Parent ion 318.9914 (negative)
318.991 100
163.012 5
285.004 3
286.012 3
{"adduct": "[M-H]-", "formula": "C12H8ClF3N2OS", "smiles": "O=c1cc(C(F)(F)F)[nH]c(SCc2ccc(Cl)cc2)n1", "instrument": "Orbitrap ID-X", "collision_energy": "20% (normalized)"}
